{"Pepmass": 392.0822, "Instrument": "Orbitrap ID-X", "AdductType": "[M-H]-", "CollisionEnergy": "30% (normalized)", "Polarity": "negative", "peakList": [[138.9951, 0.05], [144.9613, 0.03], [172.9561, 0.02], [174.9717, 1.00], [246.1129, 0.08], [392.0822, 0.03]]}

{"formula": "C20H21Cl2NO3", "precursor_ion": "C20H20Cl2NO3-", "smiles": "O=C(NCC1(c2ccccc2)CCOCC1)C(O)c1cc(Cl)cc(Cl)c1"}
